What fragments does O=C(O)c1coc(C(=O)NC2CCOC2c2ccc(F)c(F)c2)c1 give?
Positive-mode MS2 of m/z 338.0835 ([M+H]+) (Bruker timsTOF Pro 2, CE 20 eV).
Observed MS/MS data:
(127.035; 0.10) | (139.003; 0.38) | (156.030; 0.10) | (165.052; 0.23) | (182.078; 0.14) | (183.062; 0.36) | (208.057; 0.23) | (232.058; 0.04) | (274.066; 0.03) | (277.067; 0.04) | (302.063; 0.04) | (308.073; 0.24) | (320.073; 1.00) | (338.084; 0.38)
